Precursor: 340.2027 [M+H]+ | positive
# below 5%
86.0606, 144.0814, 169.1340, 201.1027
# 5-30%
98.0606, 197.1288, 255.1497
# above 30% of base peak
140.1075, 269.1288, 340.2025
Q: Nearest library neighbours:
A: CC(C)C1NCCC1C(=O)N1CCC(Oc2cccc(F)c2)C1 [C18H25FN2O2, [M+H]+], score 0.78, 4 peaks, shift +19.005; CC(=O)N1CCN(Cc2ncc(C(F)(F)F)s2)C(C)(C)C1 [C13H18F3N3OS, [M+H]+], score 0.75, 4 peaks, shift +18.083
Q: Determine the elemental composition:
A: C20H25N3O2
Q: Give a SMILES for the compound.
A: CC(C)C1NCCC1C(=O)NCC(=O)Nc1cccc2ccccc12
Q: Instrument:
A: Bruker timsTOF Pro 2
Q: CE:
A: 20 eV
Q: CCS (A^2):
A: 190.3
